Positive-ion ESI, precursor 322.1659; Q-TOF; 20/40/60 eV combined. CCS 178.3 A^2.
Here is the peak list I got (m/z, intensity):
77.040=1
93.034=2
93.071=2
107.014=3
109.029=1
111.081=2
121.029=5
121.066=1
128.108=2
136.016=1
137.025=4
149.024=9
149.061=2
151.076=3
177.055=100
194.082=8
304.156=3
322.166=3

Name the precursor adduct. [M+H]+. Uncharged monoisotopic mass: 321.1576. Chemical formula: C17H23NO5. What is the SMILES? CC(C)C(C)(CC(=O)O)NC(=O)c1ccc2c(c1)OCCCO2.
